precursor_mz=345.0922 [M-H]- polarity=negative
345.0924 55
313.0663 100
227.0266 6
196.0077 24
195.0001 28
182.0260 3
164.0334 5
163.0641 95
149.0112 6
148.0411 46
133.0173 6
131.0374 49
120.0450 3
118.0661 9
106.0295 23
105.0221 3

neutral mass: 346.0987
formula: C17H18N2O4S
neutral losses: CH4O (methanol) to 313.0663
rdbe: 10
smiles: c12ccccc1CCN2S(=O)(=O)c1ccc(NC(C)=O)c(OC)c1
instrument: Bruker timsTOF Pro 2
collision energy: stepped 20/40/60 eV
ccs: 175.1
